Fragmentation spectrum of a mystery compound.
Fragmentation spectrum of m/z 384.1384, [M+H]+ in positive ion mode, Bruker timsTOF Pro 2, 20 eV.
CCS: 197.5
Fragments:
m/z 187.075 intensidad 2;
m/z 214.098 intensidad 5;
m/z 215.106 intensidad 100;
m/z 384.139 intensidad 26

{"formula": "C20H21N3O3S", "groups": "sulfone, benzene ring, pyridine", "smiles": "c1(C)ccc(C)c(S(=O)(=O)C2(c3nc(-c4ccncc4)no3)CCCC2)c1", "name": "4-{5-[1-(2,5-dimethylbenzenesulfonyl)cyclopentyl]-1,2,4-oxadiazol-3-yl}pyridine"}
